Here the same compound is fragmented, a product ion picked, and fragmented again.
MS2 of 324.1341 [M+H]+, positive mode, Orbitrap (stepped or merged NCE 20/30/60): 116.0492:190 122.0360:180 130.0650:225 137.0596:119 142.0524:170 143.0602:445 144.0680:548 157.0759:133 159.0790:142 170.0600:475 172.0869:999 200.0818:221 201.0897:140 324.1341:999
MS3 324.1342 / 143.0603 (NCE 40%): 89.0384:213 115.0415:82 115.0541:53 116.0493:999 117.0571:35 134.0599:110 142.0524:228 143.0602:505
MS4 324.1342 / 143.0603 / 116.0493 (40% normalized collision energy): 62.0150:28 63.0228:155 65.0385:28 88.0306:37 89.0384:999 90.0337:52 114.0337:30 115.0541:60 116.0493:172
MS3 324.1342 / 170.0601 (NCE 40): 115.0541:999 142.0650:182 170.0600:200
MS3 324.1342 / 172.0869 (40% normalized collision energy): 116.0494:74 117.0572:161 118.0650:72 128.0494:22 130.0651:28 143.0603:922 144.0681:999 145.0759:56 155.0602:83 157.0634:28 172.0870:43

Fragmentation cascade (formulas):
C18H18N3O3+, minus C9H11NO3 gives C9H7N2+, minus CHN gives C8H6N+
C18H18N3O3+, minus C8H8O3 gives C10H10N3+
{"formula": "C18H17N3O3", "smiles": "COc1ccccc1OCC(=O)NN=Cc1c[nH]c2ccccc12"}
